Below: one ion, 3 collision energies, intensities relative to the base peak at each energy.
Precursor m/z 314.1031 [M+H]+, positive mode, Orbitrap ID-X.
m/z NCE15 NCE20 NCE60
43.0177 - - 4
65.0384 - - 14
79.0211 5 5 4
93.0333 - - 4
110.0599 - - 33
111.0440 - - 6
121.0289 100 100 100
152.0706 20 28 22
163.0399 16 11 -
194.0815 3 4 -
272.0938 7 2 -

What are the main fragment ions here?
163.0399 C9H7O3+; 152.0706 C8H10NO2+; 121.0289 C7H5O2+; 110.0599 C6H8NO+; 65.0384 C5H5+
Composition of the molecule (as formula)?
C17H15NO5
Structure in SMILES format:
CC(=O)Nc1ccc(OC2(C)OC(=O)c3ccccc3O2)cc1
State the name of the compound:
Parcetasal
